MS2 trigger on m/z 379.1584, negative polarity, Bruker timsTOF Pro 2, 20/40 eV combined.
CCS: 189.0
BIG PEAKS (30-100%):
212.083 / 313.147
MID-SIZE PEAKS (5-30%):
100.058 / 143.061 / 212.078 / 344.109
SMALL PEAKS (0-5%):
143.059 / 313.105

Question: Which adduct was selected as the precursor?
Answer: [M+HCOO]-
Question: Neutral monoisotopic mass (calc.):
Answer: 334.1605
Question: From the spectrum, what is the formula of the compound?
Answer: C17H20F2N4O
Question: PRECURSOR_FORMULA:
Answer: C18H21F2N4O3-
Question: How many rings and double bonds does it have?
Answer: 9
Question: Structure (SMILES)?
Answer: CC(NC(=O)N1CCCC1C(F)F)c1cccc(-n2cccn2)c1
Question: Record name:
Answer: (2S)-2-(difluoromethyl)-N-{1-[3-(1H-pyrazol-1-yl)phenyl]ethyl}pyrrolidine-1-carboxamide
